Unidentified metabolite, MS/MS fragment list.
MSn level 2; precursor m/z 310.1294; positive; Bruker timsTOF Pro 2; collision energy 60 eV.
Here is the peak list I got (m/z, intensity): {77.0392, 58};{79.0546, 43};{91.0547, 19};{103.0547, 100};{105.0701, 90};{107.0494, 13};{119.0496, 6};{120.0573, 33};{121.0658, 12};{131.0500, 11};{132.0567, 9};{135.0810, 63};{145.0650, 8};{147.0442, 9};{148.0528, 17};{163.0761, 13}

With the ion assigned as [M+H]+, the free molecule has mass 310.1294 - 1.0073 = 309.1221.
Formula: C15H19NO6, +2.9 ppm, RDBE 7 (one of 28 candidates at 10 ppm).
Fragment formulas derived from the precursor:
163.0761 C10H11O2+, loss of C5H9NO4
148.0528 C9H8O2+, loss of C6H12NO4
135.0810 C9H11O+, loss of C6H9NO5
120.0573 C8H8O+, loss of C7H12NO5
105.0701 C8H9+, loss of C7H11NO6
103.0547 C8H7+, loss of C7H13NO6
91.0547 C7H7+, loss of C8H13NO6; benzyl/tropylium
79.0546 C6H7+, loss of C9H13NO6
77.0392 C6H5+, loss of C9H15NO6; phenyl
Fragment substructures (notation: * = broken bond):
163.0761 *C1COc2ccc(OC)cc2C1
148.0528 *Oc1ccc2c(c1)CC(*)CO2
135.0810 *c1ccc2c(c1)CC(*)CO2
120.0573 *Cc1cc(OC)ccc1*
Compound: 2-hydroxy-3-[(6-methoxy-3,4-dihydro-2H-1-benzopyran-3-yl)formamido]-2-methylpropanoic acid. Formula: C15H19NO6. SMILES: COc1ccc2c(c1)CC(C(=O)NCC(C)(O)C(=O)O)CO2.
